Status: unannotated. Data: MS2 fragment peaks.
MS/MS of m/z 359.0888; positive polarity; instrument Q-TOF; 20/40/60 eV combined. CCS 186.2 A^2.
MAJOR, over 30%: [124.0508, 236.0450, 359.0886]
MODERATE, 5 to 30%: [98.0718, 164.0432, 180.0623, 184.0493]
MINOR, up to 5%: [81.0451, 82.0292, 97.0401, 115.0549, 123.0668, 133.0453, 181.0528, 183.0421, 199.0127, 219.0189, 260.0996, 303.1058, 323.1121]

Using [M+H]+, the arithmetic 359.0888 - 1.0073 gives 358.0815 Da for M.
Accurate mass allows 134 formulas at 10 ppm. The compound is C15H14ClF3N4O (+2.0 ppm, 9 rings plus double bonds).
So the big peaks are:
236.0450 C10H10ClF3N+, loss of C5H5N3O
219.0189 C10H7ClF3+, loss of C5H8N4O
183.0421 C10H6F3+, loss of C5H9ClN4O
180.0623 C10H8F2N+, loss of C5H7ClFN3O
124.0508 C5H6N3O+, loss of C10H9ClF3N
123.0668 C5H7N4+, loss of C10H8ClF3O
98.0718 C4H8N3+, loss of C11H7ClF3NO
In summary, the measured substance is Cn1ncc(C(=O)NC2(c3cc(C(F)(F)F)ccc3Cl)CC2)c1N, of composition C15H14ClF3N4O.
